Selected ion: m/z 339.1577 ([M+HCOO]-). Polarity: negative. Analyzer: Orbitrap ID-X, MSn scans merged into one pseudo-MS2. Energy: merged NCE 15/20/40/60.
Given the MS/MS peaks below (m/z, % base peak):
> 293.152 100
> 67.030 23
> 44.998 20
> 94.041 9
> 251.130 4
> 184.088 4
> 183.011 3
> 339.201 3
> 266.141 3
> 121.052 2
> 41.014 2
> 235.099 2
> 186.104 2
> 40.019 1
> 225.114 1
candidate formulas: C16H18N6 (+0.7 ppm), C12H23FN2O5 (+1.3 ppm), C13H19FN6O (-3.2 ppm); 11 CHNOPSFCl formulas within 5 ppm
formula: C16H18N6
fragments: 293.152 C16H17N6-, 184.088 C11H10N3-, 94.041 C4H4N3-
neutral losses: CH2O2 (formic acid from the adduct) to 293.152
smiles: CC(C)c1ccc2ncnc(NCc3nccc(N)n3)c2c1
name: N-[(4-aminopyrimidin-2-yl)methyl]-6-(propan-2-yl)quinazolin-4-amine
